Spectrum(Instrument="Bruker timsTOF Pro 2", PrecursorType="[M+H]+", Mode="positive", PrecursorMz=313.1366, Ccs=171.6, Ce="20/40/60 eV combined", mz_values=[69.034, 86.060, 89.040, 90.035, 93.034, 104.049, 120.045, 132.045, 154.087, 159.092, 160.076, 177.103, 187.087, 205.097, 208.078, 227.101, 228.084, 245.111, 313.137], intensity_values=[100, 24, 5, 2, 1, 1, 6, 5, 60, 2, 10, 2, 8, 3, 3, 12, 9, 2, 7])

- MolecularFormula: C15H18F2N2O3
- Propose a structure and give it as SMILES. C(CCC(=O)Nc1ccccc1OC(F)F)NC(=O)C1CC1
